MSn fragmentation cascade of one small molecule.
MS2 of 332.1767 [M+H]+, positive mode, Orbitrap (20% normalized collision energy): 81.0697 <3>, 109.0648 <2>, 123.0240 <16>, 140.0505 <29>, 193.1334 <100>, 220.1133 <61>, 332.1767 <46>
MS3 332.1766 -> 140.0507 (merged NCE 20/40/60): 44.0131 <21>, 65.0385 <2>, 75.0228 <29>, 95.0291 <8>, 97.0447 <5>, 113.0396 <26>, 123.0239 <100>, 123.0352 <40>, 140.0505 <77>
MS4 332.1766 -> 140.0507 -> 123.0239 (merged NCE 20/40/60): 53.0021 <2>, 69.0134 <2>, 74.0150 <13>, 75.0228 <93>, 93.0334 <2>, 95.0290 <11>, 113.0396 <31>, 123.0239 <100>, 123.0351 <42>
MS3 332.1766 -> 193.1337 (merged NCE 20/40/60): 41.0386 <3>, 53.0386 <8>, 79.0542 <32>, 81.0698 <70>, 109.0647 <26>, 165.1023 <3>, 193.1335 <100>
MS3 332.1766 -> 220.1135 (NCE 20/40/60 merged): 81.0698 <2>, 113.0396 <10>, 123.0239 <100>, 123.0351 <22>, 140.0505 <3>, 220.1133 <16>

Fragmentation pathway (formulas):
C18H23FN3O2+ -(C11H16N2O)-> C7H7FNO+ -(H3N)-> C7H4FO+
C18H23FN3O2+ -(C7H6FNO)-> C11H17N2O+
C18H23FN3O2+ -(C5H8N2O)-> C13H15FNO+
formula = C18H22FN3O2
smiles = CC(C)c1noc(C2(NC(=O)c3ccccc3F)CCCCC2)n1
name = 2-FLUORO-N-{1-[3-(PROPAN-2-YL)-1,2,4-OXADIAZOL-5-YL]CYCLOHEXYL}BENZAMIDE
